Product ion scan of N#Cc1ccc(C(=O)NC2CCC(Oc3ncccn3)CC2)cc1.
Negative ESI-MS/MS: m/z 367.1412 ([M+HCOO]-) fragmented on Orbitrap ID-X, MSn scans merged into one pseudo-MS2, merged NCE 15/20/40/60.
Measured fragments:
MAJOR [> 30 %]:
41.9984 [CNO-], 95.0249 [C4H3N2O-]
MODERATE [5–30 %]:
44.9976, 50.0035 [C3N-], 68.0141 [C3H2NO-], 102.0348 [C7H4N-], 225.1033 [C14H13N2O-], 321.1357 [C18H17N4O2-]
MINOR [≤ 5 %]:
44.0140 [CH2NO-], 65.0144 [C3HN2-]
